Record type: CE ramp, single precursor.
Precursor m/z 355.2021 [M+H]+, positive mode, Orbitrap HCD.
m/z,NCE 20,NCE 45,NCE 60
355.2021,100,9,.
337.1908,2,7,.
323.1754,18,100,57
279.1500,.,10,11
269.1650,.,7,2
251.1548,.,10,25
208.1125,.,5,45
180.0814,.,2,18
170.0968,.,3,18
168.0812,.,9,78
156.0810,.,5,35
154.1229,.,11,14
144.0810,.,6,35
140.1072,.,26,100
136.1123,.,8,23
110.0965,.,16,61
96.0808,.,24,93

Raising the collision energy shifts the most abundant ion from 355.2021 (C21H27N2O3+) to 140.1072 (C8H14NO+).
1. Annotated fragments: 323.1754 C20H23N2O2+; 279.1500 C18H19N2O+; 251.1548 C17H19N2+; 208.1125 C15H14N+; 180.0814 C13H10N+; 170.0968 C12H12N+; 168.0812 C12H10N+; 156.0810 C11H10N+
2. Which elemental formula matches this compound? C21H26N2O3
3. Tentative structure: COC(=O)C1=C2Nc3ccccc3C23CCN2CCCC(C(C)O)(C1)C23
4. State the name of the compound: Minovincinine
